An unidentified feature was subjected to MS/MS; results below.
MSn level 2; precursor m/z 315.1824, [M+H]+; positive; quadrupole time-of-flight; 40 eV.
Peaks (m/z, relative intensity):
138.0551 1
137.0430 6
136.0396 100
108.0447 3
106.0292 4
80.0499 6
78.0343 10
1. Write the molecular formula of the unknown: C17H22N4O2
2. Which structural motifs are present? amide; methoxy; pyridine; piperidine; pyrazole
3. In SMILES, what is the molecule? CCn1cc(C2CCN(C(=O)c3cccnc3OC)CC2)cn1
